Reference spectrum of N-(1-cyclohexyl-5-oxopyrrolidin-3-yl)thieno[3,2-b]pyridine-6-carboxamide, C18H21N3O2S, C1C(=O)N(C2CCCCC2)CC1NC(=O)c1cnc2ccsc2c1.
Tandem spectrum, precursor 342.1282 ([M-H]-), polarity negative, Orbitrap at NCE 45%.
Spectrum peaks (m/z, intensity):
| m/z | rel. int. |
|---|---|
| 41.9981 | 391 |
| 134.0065 | 999 |
| 134.0406 | 192 |
| 159.0017 | 65 |
| 177.0124 | 89 |
| 177.9964 | 42 |
| 342.1283 | 29 |
